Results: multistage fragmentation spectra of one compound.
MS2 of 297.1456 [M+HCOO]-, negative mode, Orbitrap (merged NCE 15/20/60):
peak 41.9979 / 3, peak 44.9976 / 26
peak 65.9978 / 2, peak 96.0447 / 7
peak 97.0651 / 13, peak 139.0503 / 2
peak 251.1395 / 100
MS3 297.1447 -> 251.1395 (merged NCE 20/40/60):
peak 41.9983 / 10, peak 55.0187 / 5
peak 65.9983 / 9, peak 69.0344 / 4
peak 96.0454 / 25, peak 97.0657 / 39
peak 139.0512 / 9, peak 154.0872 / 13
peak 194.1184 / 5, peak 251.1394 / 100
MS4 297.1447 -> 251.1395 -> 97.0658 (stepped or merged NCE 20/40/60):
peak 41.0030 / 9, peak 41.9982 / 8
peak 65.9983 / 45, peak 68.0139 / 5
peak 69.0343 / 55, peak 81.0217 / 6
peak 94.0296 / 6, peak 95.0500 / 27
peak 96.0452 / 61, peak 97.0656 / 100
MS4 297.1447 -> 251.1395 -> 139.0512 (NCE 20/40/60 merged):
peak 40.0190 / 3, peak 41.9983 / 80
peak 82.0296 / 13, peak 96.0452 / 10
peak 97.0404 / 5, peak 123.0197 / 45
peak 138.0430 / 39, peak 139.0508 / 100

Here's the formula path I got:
C14H21N2O5- -(CH2O2)-> C13H19N2O3- -(C7H10N2O2)-> C6H9O-
C14H21N2O5- -(CH2O2)-> C13H19N2O3- -(C7H12O)-> C6H7N2O2-
{"formula": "C13H20N2O3", "smiles": "C(O)C1(CNC(=O)c2c(C)noc2C)CCCC1"}
